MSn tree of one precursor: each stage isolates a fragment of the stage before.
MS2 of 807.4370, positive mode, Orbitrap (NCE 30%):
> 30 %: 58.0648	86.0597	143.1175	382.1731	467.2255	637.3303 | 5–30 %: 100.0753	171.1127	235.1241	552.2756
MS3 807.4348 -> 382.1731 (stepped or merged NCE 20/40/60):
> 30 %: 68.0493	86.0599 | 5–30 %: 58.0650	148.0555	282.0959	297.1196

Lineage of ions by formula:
C42H57F2N8O6+ -(C20H35N5O5)-> C22H22F2N3O+
What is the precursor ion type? [M+H]+
Predicted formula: C42H56F2N8O6
Likely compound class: Carboxylic acids and derivatives / Amino acids, peptides, and analogues
Proposed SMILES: CCC(NC(=O)C(C)NC)C(=O)N1CC(O)CC1Cc1c(-c2[nH]c3cc(F)ccc3c2CC2CC(O)CN2C(=O)C(CC)NC(=O)C(C)NC)[nH]c2cc(F)ccc12
Name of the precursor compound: Birinapant
